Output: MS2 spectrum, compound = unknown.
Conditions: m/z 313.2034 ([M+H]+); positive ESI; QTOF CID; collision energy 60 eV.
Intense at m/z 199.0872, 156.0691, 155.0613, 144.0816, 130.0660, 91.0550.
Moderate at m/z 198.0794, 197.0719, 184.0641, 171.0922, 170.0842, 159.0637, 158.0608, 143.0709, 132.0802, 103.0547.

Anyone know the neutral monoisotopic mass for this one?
312.1950
Parent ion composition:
C18H25N4O+
Which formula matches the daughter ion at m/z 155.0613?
C10H7N2+
MolecularFormula:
C18H24N4O
Hydrogen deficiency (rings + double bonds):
9
Functional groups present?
amide; secondary amine; benzene ring; piperidine; pyrazole
What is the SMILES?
Cc1c(C(=O)N(C)C2CCNCC2)cnn1-c1ccccc1C
Structure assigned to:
N,5-dimethyl-1-(2-methylphenyl)-N-(piperidin-4-yl)-1H-pyrazole-4-carboxamide
